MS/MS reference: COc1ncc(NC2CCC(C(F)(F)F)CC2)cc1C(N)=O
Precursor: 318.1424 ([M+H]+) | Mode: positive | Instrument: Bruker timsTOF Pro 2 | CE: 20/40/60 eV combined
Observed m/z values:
over 30% | 301.117 [C14H16F3N2O2+]
5 to 30% | 318.143 [C14H19F3N3O2+],147.056 [C8H7N2O+],258.098 [C12H13F3N2O+],243.111 [C12H14F3N2+],93.046,119.061 [C7H7N2+],92.050 [C6H6N+],131.066 [C7H9F2+],111.061 [C7H8F+],151.051 [C7H7N2O2+],109.045 [C7H6F+],123.055 [C6H7N2O+]
up to 5% | 108.032 [C5H4N2O+],121.040 [C6H5N2O+],271.106 [C13H14F3N2O+],202.084,168.077 [C7H10N3O2+],95.060 [C5H7N2+],244.110
CCS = 175.3
